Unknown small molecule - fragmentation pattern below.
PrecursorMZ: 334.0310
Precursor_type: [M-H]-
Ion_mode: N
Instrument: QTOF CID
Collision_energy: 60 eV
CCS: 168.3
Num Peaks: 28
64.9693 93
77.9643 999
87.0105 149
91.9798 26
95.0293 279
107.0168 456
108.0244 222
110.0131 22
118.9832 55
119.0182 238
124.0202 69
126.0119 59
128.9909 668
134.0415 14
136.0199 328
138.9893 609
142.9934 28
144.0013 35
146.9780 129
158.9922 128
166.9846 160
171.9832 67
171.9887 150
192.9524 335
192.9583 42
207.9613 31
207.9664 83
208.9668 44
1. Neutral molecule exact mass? 335.0394
2. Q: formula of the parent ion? C13H14ClFNO4S-
3. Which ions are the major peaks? 128.9909 C6H3ClF-, 95.0293 C6H4F-, 77.9643 NO2S-
4. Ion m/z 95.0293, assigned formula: C6H4F-
5. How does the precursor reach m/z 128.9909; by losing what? C7H11NO4S
6. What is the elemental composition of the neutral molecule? C13H15ClFNO4S
7. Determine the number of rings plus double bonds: 6
8. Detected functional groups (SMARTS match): carboxylic acid, sulfonamide, benzene ring, pyrrolidine, aryl fluoride, aryl chloride
9. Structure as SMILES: C(=O)(O)C1CCN(S(=O)(=O)c2ccc(F)cc2Cl)C1CC
